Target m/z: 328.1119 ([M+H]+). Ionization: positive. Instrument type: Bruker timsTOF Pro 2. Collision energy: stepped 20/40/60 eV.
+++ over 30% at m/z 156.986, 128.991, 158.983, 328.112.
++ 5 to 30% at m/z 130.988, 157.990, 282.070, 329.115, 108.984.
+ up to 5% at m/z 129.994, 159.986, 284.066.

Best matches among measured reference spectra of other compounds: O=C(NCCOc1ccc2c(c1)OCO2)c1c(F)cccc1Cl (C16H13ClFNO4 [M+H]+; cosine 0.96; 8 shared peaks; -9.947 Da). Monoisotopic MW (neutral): 327.1037. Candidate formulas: C17H14F5N (-0.1 ppm), C16H19ClFNO3 (+2.7 ppm), C14H21N3O2S2 (-8.9 ppm); 56 CHNOPSFCl formulas within 10 ppm. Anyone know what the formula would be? C16H19ClFNO3. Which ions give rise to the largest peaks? 282.070 C14H14ClFNO2+; 156.986 C7H3ClFO+; 128.991 C6H3ClF+; 108.984 C6H2Cl+. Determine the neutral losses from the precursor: C2H6O (ethanol) to 282.070. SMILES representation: CCOC(=O)CC1CCN(C(=O)c2ccc(F)c(Cl)c2)CC1.
